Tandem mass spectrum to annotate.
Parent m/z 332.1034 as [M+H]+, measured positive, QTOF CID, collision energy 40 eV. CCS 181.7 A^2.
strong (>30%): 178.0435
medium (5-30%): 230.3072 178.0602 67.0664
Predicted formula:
C18H18ClNO3
Structural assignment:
COc1cccc(CN2C(=O)C3C4C=CC(CC4)C3C2=O)c1Cl
